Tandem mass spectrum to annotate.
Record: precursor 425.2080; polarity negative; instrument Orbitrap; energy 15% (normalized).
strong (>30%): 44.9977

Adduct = [M+HCOO]-
Formula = C23H28N2O3
Smiles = CC(C)c1cccc(OC(C(=O)N2CCC(C(N)=O)CC2)c2ccccc2)c1
